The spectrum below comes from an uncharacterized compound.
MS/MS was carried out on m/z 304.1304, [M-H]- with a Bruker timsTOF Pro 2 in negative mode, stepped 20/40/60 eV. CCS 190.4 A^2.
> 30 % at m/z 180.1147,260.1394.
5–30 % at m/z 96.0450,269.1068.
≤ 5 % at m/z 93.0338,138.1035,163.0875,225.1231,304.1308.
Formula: C15H19N3O4
Groups: carboxylic acid, amide, furan, pyrazole
Smiles: c1(CNC(=O)CCc2c(C)nn(C)c2C)ccc(C(=O)O)o1
